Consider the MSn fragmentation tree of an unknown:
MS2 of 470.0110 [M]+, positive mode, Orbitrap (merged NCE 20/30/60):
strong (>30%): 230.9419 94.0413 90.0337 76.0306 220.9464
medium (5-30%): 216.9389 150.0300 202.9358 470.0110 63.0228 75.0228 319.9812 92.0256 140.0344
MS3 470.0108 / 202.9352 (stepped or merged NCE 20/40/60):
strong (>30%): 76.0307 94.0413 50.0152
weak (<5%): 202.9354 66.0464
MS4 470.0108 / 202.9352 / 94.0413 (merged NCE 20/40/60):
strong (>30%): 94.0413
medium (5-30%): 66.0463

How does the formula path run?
C19H13IN5O2+, minus C13H9N5O2 gives C6H4I+
Q: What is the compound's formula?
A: C19H13IN5O2+
Q: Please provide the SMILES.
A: Ic1ccc(-n2nc(-c3ccccc3)n[n+]2-c2ccc([N+](=O)[O-])cc2)cc1
Q: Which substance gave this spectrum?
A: Iodonitrotetrazolium
